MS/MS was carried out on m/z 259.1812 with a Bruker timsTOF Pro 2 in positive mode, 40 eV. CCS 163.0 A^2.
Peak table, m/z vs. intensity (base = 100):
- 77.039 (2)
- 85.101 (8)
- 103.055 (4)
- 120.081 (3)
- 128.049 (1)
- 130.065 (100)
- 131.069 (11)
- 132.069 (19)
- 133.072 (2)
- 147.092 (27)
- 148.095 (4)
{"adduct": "[M+H]+", "formula": "C16H22N2O", "smiles": "Cc1[nH]c2ccccc2c1NC(=O)C(C)C(C)(C)C", "name": "2,3,3-trimethyl-N-(2-methyl-1H-indol-3-yl)butanamide"}
